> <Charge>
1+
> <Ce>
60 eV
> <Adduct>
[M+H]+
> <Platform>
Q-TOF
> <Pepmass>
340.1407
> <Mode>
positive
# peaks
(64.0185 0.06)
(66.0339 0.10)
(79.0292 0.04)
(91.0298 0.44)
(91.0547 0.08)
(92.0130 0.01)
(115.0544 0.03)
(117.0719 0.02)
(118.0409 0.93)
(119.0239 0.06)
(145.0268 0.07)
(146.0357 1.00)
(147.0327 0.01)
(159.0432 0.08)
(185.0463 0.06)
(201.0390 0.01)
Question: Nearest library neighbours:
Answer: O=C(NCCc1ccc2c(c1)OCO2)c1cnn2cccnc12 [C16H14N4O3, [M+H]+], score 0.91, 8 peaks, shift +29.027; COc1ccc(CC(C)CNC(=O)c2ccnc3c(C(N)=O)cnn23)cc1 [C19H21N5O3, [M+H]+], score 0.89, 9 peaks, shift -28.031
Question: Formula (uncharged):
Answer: C17H17N5O3
Question: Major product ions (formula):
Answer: 146.0357 C7H4N3O+, 118.0409 C6H4N3+, 91.0547 C7H7+
Question: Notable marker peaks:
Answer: 91.0547 = benzyl/tropylium
Question: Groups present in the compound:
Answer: amide; alcohol; benzene ring; pyrazole; pyrimidine
Question: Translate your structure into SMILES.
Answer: NC(=O)c1cnn2c(C(=O)NCC(O)Cc3ccccc3)ccnc12
